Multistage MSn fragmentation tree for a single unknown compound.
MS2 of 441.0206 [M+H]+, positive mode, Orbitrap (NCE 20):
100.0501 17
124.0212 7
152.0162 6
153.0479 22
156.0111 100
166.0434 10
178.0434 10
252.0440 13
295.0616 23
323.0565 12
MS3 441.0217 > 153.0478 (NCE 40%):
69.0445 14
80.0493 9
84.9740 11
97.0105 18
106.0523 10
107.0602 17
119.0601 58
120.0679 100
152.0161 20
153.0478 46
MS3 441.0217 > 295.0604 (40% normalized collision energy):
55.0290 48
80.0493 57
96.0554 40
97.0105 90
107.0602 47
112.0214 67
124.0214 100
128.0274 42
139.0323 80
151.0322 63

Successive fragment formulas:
C13H13N8O4S3+ -(C3H2N2OS2)-> C10H11N6O3S+
Proposed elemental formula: C13H12N8O4S3
Any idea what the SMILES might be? O=C(Cn1cnnn1)NC1C(=O)N2C(C(=O)O)=C(CSc3nncs3)CSC12
Compound: Ceftezole
